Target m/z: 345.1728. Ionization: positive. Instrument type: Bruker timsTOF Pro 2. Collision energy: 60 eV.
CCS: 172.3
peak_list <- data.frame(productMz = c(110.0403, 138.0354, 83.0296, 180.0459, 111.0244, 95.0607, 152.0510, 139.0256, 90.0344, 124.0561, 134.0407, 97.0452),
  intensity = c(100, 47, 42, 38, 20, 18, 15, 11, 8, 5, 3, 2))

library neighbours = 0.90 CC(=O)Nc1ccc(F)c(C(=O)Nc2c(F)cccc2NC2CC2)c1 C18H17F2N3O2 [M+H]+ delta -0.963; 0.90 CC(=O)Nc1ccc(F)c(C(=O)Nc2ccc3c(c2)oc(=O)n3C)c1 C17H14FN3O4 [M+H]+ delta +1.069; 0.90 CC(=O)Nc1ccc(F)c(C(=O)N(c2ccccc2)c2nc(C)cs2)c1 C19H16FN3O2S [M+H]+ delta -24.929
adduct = [M+H]+
neutral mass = 344.1649
candidate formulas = C18H21FN4O2 (+1.9 ppm), C14H30Cl2N2O3 (+6.3 ppm), C12H26ClFN4O4 (+8.3 ppm), C9H25ClN8O4 (-9.3 ppm); 56 CHNOPSFCl formulas within 10 ppm
formula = C18H21FN4O2
fragments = 180.0459 C9H7FNO2+; 152.0510 C8H7FNO+; 138.0354 C7H5FNO+; 124.0561 C7H7FN+; 110.0403 C6H5FN+; 95.0607 C5H7N2+; 90.0344 C6H4N+
smiles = CC(=O)Nc1ccc(F)c(C(=O)N2CCC(Cc3cnn(C)c3)C2)c1
name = N-(4-fluoro-3-{3-[(1-methyl-1H-pyrazol-4-yl)methyl]pyrrolidine-1-carbonyl}phenyl)acetamide
